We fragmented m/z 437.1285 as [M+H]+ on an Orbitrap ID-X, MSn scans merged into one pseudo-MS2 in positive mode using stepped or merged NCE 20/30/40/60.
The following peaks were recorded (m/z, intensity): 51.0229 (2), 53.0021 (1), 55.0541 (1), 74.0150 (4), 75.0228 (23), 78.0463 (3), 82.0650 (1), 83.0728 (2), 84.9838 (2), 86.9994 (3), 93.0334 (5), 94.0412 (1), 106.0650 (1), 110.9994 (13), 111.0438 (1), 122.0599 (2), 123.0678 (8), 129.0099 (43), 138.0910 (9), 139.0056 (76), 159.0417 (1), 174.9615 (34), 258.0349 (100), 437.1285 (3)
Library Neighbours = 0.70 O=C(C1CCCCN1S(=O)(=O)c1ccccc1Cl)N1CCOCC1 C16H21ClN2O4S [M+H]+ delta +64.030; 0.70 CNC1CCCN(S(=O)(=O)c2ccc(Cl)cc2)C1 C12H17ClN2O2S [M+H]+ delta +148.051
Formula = C21H25ClN2O4S
Rdbe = 10
Smiles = COc1ccc(C)cc1NC(=O)CC1CCCCN1S(=O)(=O)c1ccc(Cl)cc1
